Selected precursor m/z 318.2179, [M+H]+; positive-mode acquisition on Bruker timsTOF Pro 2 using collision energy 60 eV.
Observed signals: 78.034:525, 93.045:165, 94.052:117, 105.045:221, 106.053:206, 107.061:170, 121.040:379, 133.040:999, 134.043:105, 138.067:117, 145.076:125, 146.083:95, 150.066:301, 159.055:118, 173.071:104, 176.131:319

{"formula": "C18H27N3O2", "smiles": "CC1CCCN(c2cc(C(=O)NCC3CCOCC3)ccn2)C1"}
